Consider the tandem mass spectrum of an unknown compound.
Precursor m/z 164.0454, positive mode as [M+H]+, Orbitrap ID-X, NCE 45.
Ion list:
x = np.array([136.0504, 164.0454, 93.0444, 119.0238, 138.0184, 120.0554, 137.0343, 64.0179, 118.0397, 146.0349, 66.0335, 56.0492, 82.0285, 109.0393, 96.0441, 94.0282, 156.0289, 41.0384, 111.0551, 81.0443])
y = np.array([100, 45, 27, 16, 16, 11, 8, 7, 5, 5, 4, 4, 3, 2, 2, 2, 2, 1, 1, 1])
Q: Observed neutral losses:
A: H2O (water) to 146.0349, CO (carbon monoxide) to 136.0504, CO2 (carbon dioxide) to 120.0554, CH2O2 (formic acid (or H2O + CO)) to 118.0397
Q: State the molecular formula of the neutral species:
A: C7H5N3O2
Q: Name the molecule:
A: [1,2,4]triazolo[4,3-a]pyridine-6-carboxylic acid
Q: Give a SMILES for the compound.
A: O=C(O)c1ccc2nncn2c1
